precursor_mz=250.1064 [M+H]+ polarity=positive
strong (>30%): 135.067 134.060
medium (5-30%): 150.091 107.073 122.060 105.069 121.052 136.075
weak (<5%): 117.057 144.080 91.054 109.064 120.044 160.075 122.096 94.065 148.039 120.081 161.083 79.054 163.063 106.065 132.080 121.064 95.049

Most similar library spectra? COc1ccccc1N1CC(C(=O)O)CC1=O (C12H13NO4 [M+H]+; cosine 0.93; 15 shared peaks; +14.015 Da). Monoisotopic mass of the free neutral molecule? 249.1001. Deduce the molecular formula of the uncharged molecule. C13H15NO4. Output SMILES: COc1ccc(C)cc1N1CC(C(=O)O)CC1=O. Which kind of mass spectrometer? Orbitrap ID-X. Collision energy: NCE 60%.
